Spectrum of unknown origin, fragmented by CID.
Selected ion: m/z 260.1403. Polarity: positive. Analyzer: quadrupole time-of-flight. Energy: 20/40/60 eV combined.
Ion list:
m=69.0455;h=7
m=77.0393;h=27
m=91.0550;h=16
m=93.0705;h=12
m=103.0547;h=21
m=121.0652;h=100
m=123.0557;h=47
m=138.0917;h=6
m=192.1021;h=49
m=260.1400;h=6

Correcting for [M+H]+, the parent compound comes out at 260.1403 - 1.0073 = 259.1330 Da.
Against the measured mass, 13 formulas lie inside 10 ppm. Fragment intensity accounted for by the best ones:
C14H17N3O2 +3.7 ppm, 78%
C9H18ClN7 +7.0 ppm, 69%
C7H14FN9O +9.6 ppm, 61%
Best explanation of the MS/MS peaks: C14H17N3O2 (+3.7 ppm, RDBE 8).
Assign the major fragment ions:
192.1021 C11H14NO2+, loss of C3H4N2
123.0557 C6H7N2O+, loss of C8H11NO
121.0652 C8H9O+, loss of C6H9N3O
103.0547 C8H7+, loss of C6H11N3O2
77.0393 C6H5+, loss of C8H13N3O2; phenyl
Pieces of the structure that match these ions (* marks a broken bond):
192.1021 *CCC(=O)NCCc1ccc(O)cc1
123.0557 *C(=O)CCn1cccn1
121.0652 *CCc1ccc(O)cc1
103.0547 *CCc1ccc(*)cc1
Taken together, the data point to O=C(CCn1cccn1)NCCc1ccc(O)cc1 (C14H17N3O2).
